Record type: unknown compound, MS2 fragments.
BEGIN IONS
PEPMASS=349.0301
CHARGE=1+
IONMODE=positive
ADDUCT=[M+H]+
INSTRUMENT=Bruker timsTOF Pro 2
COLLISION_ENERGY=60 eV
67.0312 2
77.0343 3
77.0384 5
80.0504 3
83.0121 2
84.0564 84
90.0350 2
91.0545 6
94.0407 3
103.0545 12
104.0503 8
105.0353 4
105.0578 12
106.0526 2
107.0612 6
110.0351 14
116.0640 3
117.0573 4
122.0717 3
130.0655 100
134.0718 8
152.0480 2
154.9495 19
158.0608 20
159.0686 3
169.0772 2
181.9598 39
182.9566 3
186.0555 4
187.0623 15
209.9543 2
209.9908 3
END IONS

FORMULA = C14H13BrN4O2
SMILES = O=C(Nc1cc[nH]n1)C1CCN(c2ccccc2Br)C1=O
